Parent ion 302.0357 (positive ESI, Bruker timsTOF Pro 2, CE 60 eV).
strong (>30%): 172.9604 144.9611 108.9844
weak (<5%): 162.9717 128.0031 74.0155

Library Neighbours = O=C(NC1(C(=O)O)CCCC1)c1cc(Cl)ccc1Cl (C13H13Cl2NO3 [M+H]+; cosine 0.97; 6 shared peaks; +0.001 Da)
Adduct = [M+H]+
Candidate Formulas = C19H8ClNO (-3.4 ppm), C13H13Cl2NO3 (+3.9 ppm), C6H7ClF3N7O2 (-5.9 ppm); 59 CHNOPSFCl formulas within 10 ppm
Formula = C13H13Cl2NO3
Groups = carboxylic acid; amide; benzene ring; pyrrolidine; aryl chloride
Smiles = CC1(C(=O)O)CCN(C(=O)c2ccc(Cl)cc2Cl)C1
